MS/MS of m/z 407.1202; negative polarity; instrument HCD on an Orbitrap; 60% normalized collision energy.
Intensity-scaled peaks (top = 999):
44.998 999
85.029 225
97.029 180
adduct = [M+HCOO]-
formula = C15H22O10
class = Organic oxygen compounds > Organooxygen compounds > Carbohydrates and carbohydrate conjugates
np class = Terpenoids / Monoterpenoids / Iridoids monoterpenoids
name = Catalpol
smiles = OCC1OC(OC2OC=CC3C(O)C4OC4(CO)C23)C(O)C(O)C1O
reported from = Rehmannia glutinosa, Argylia radiata, Veronica austriaca and 125 more
